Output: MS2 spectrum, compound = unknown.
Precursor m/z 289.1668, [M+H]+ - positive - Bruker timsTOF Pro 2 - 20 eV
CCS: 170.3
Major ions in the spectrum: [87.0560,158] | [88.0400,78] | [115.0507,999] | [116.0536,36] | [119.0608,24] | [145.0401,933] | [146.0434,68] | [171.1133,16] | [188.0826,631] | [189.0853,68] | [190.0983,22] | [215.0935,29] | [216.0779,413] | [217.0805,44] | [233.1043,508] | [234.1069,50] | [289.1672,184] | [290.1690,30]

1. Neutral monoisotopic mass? 288.1586
2. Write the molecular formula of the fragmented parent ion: C15H21N4O2+
3. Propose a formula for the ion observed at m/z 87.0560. C3H7N2O+
4. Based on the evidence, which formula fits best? C15H20N4O2
5. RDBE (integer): 8
6. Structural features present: amide; aniline nitrogen; benzene ring
7. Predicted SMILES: CN(CC(=O)NC(C)(C)C)c1nc(-c2ccccc2)no1
